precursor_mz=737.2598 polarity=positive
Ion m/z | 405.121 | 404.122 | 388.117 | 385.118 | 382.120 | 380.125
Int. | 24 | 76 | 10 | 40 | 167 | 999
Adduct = [2M+Na]+
Formula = C18H20ClN5O
Rdbe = 11
Instrument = Bruker timsTOF Pro 2
Collision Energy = 20 eV
Ccs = 244.4
